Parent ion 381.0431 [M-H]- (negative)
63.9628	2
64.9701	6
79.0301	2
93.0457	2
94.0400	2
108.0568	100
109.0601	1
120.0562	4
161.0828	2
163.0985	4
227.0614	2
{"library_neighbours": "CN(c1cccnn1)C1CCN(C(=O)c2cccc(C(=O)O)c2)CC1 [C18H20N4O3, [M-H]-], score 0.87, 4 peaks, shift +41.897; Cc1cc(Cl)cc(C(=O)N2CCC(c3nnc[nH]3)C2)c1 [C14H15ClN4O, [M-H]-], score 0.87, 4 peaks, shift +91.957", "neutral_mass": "382.0503", "formula": "C15H15ClN4O4S", "fragments": "163.0985 C8H11N4-; 120.0562 C6H6N3-; 108.0568 C5H6N3-; 64.9701 HO2S-", "smiles": "C1CN(S(=O)(=O)c2cc(Cl)cc(C(=O)O)c2)CCN1c1cnccn1", "instrument": "Bruker timsTOF Pro 2", "collision_energy": "60 eV", "ccs": "189.9"}
